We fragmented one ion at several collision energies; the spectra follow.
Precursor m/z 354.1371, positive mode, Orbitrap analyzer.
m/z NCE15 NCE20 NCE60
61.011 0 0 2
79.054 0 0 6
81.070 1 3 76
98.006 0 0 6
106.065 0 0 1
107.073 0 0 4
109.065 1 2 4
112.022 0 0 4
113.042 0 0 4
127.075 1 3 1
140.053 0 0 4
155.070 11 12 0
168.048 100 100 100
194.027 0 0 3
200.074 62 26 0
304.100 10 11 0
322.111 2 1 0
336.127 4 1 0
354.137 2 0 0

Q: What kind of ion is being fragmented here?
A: [M+H]+
Q: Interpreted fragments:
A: 304.100 C16H18NO3S+; 200.074 C9H14NO2S+; 168.048 C8H10NOS+; 155.070 C8H11O3+; 81.070 C6H9+
Q: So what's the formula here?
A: C17H23NO5S
Q: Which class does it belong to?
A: Thiophene carboxylic acids and derivatives
Q: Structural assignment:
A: s1c(CCC)cc(C(=O)OC)c1NC(=O)C1CCCCC1C(=O)O
